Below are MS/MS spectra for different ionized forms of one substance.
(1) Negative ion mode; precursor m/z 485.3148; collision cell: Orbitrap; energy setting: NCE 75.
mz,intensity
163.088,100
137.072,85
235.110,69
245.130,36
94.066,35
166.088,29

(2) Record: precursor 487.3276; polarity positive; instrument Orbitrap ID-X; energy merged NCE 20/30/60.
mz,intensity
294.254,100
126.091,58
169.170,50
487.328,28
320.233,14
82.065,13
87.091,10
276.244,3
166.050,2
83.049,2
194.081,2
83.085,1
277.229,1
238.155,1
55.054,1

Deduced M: 486.3221 from 485.3148 as [M-H]-, 486.3203 from 487.3276 as [M+H]+.
{"formula": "C27H42N4O4", "fragments": "from the [M-H]- precursor, 245.130 C14H17N2O2-, 235.110 C12H15N2O3-, 163.088 C9H11N2O-, 137.072 C7H9N2O-, 94.066 C6H8N-", "smiles": "C1CC(CC(=O)N2CCN(C3CCCCC3)CC2)CCN1C(=O)c1[nH]c(C)c(C(=O)OCC)c1C"}
